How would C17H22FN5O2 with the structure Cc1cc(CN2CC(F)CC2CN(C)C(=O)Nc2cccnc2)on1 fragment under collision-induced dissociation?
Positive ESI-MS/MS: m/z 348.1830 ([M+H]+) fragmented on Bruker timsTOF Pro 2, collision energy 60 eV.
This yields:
strong (>30%): 96.045 121.040 [C6H5N2O+]
medium (5-30%): 78.035 114.072 [C6H9FN+]
weak (<5%): 68.050 [C4H6N+] 93.045 94.029 [C5H4NO+] 94.066 102.071 [C5H9FN+] 128.087 [C7H11FN+] 197.109 [C10H14FN2O+]
